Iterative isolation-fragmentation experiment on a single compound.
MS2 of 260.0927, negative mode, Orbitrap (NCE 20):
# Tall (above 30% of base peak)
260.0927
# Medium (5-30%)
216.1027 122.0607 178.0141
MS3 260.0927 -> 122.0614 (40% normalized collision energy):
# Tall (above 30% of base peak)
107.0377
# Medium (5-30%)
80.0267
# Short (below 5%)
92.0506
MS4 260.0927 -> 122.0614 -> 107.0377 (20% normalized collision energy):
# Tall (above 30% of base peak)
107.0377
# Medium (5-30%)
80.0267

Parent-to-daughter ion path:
C14H14NO4- -(C7H6O3)-> C7H8NO- -(CH3)-> C6H5NO-
Question: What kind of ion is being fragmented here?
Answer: [M-H]-
Question: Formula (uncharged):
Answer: C14H15NO4
Question: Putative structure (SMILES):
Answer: COc1cc(NC(=O)C2CC=CC2)ccc1C(=O)O
Question: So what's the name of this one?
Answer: 4-(cyclopent-3-ene-1-amido)-2-methoxybenzoic acid
